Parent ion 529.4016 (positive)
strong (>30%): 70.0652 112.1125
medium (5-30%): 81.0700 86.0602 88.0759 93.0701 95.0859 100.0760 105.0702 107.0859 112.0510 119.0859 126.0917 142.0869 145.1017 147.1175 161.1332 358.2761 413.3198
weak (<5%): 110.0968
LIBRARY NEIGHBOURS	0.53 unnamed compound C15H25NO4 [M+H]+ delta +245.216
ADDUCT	[M]+
FORMULA	C32H53N2O4+
PRECURSOR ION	C32H53N2O4+
FRAGMENTS	112.1125 C7H14N+, 100.0760 C5H10NO+, 70.0652 C4H8N+
CLASS	Steroid esters
NAME	Rocuronium
SMILES	C=CC[N+]1(C2CC3C4CCC5CC(O)C(N6CCOCC6)CC5(C)C4CCC3(C)C2OC(C)=O)CCCC1
INSTRUMENT	Orbitrap ID-X
COLLISION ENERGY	60% (normalized)
